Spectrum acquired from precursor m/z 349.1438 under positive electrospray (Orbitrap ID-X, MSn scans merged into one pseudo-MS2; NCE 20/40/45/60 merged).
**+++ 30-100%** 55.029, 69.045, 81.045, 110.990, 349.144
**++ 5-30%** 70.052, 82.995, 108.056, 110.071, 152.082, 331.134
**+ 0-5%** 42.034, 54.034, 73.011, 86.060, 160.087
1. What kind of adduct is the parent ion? [M+H]+
2. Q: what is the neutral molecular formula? C15H20N6O2S
3. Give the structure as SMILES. CN(C)c1nc(CNC(=O)c2ccsc2)nc(N2CCOCC2)n1
